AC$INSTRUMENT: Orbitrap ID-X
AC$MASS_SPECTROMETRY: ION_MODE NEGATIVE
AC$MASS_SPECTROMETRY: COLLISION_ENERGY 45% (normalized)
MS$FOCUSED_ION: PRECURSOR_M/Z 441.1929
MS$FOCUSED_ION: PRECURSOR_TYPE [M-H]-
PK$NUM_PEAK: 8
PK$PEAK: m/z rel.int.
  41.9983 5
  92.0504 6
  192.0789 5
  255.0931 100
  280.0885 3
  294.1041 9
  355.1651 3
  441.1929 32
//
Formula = C23H27FN4O4
Fragments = 92.0504 C6H6N-; 41.9983 CNO-
Diagnostic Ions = 41.9983 = cyanate
Smiles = Cc1[nH]c(C=C2C(=O)Nc3ccc(F)cc32)c(C)c1C(=O)NCC(O)CN1CCOCC1
